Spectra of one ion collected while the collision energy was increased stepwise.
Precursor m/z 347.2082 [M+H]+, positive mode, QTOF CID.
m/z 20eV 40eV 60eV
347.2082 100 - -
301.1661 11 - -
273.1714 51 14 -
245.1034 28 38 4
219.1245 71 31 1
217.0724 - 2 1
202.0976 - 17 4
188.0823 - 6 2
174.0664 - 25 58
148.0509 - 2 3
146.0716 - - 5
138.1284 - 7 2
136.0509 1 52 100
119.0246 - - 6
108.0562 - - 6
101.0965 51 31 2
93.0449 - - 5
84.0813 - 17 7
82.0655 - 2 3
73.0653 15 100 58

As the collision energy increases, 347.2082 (C18H27N4O3+) gives way to 136.0509 (C6H6N3O+) as the dominant ion.
Give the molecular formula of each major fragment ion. 301.1661 C16H21N4O2+; 273.1714 C15H21N4O+; 245.1034 C12H13N4O2+; 219.1245 C11H15N4O+; 202.0976 C11H12N3O+; 174.0664 C9H8N3O+; 136.0509 C6H6N3O+; 101.0965 C6H13O+
Molecular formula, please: C18H26N4O3
In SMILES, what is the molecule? CCOC(C(=O)N1CCC(n2c(=O)[nH]c3cccnc32)CC1)C(C)C
Identity: 3-[1-(2-ethoxy-3-methylbutanoyl)piperidin-4-yl]-1H,2H,3H-imidazo[4,5-b]pyridin-2-one
